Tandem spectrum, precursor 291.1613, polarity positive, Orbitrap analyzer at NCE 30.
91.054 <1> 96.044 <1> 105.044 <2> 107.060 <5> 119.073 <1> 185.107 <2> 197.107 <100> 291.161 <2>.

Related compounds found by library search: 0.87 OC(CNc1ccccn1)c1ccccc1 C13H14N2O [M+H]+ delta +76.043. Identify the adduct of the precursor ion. [M+H]+. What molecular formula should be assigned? C18H18N4. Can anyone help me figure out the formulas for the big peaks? 197.107 C13H13N2+; 107.060 C6H7N2+. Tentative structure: c1ccc(NCc2ccc(CNc3ccccn3)cc2)nc1.
